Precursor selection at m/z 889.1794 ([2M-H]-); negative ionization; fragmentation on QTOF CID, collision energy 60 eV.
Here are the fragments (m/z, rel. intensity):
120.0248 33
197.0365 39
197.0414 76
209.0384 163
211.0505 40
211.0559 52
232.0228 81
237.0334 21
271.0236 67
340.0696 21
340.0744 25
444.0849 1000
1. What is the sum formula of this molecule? C21H20FN3O3S2
2. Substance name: N-[(4-fluorophenyl)(thiophen-2-yl)methyl]-2-(5-sulfamoyl-2,3-dihydro-1H-indol-1-yl)acetamide
3. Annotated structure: NS(=O)(=O)c1ccc2c(c1)CCN2CC(=O)NC(c1ccc(F)cc1)c1cccs1
